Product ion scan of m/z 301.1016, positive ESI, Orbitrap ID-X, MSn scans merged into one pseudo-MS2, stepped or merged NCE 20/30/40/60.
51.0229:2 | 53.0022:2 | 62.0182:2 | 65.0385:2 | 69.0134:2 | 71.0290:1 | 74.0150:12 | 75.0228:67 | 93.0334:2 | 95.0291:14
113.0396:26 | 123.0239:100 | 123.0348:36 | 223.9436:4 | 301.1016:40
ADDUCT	[M+H]+
FORMULA	C13H17FN2O3S
SMILES	N1(S(C)(=O)=O)CCCN(C(=O)c2ccccc2F)CC1
